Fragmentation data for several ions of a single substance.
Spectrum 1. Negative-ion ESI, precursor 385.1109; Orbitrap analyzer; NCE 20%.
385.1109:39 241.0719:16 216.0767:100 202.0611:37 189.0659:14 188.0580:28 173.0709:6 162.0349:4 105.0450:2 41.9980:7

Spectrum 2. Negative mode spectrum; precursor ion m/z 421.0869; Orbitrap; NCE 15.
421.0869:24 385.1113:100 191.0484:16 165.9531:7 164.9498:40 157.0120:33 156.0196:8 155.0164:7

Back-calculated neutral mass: 386.1182 from 385.1109 as [M-H]-, 386.1175 from 421.0869 as [M+Cl]-.
State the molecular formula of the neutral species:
C19H16F2N4O3
Annotate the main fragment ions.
from the [M+Cl]- precursor, 385.1113 C19H15F2N4O3-, 156.0196 C8H2N3O-
Propose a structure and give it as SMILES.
O=C(Cn1cc(-c2nc(C3CC3)no2)ccc1=O)NCc1ccc(F)cc1F
